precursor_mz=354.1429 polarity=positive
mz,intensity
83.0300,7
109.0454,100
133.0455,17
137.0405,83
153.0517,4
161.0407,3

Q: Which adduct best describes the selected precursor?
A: [M+H]+
Q: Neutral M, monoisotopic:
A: 353.1351
Q: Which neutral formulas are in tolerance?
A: C17H18F3N3O2 (+1.5 ppm), C9H22F3N5O4S (+3.3 ppm), C10H21FN7O4P (-5.8 ppm); 69 CHNOPSFCl formulas within 10 ppm
Q: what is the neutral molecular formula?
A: C17H18F3N3O2
Q: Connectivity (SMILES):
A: O=C(NC1CC(O)C1n1cccn1)c1ccccc1CCC(F)(F)F
Q: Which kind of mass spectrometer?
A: Bruker timsTOF Pro 2
Q: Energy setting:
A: 60 eV
Q: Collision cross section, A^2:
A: 173.6
